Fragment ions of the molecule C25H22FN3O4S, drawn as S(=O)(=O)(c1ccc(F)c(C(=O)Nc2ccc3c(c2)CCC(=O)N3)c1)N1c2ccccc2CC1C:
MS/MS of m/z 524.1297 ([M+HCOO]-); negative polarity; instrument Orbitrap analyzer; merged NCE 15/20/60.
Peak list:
ABUNDANT, over 30%: 478.1240, 187.0506, 132.0814
LESS ABUNDANT, 5 to 30%: 159.0558, 157.9838, 64.9698
LOW ABUNDANCE, up to 5%: 290.0652, 282.0808, 262.0743, 196.0431, 185.0350, 158.9916, 143.0610, 109.0090, 94.0220
